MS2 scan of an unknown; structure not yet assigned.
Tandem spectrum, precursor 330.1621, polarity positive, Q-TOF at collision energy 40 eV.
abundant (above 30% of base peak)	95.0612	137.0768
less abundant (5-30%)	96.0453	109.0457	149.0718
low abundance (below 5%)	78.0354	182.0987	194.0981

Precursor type [M+H]+; M(neutral) = 330.1621 - 1.0073 = 329.1548 Da.
Formula: C18H20FN3O2, +2.6 ppm, RDBE 10 (one of 42 candidates at 10 ppm).
Fragment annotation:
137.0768 C9H10F+, loss of C9H11N3O2
109.0457 C7H6F+, loss of C11H15N3O2; fluorobenzyl
So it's CC(C)(C(=O)NCCC(=O)Nc1ccncc1)c1ccc(F)cc1, which fits C18H20FN3O2.
